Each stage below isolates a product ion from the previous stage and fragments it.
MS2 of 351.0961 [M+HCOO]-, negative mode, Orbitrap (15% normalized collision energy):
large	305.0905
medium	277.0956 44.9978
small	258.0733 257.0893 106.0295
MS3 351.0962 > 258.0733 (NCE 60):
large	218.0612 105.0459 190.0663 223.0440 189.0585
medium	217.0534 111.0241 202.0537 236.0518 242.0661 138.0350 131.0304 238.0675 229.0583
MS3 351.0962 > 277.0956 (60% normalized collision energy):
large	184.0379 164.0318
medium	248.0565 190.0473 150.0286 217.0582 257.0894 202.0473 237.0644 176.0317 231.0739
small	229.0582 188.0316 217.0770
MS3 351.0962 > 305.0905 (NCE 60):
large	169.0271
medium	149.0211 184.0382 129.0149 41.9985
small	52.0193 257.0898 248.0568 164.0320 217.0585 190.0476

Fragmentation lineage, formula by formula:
C17H14F3N2O3- -(C2H4FNO2)-> C15H10F2NO-
C17H14F3N2O3- -(C2H2O3)-> C15H12F3N2-
C17H14F3N2O3- -(CH2O2)-> C16H12F3N2O-
{"formula": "C16H13F3N2O", "smiles": "N#CC1(CC(=O)NCC#Cc2ccc(C(F)(F)F)cc2)CC1"}
